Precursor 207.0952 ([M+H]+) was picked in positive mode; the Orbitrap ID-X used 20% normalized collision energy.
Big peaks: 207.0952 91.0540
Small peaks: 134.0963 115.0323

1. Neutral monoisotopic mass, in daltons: 206.0878
2. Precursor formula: C11H15N2S+
3. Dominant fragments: 134.0963 C9H12N+, 115.0323 C4H7N2S+, 91.0540 C7H7+
4. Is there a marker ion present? 91.0540 = benzyl/tropylium
5. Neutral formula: C11H14N2S
6. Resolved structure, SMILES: CSC1=NCCN1Cc1ccccc1
